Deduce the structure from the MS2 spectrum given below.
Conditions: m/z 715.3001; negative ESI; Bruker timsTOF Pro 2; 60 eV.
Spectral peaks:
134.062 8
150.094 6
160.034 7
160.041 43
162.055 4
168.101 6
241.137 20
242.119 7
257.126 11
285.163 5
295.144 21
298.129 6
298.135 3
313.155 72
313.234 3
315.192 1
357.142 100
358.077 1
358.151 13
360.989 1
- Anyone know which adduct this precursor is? [2M-H]-
- State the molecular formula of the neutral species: C19H22N2O5
- Structure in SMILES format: N1(C(=O)c2cccc3c2OC(C)C(=O)N3)C(C(=O)O)CC2CCCCC21
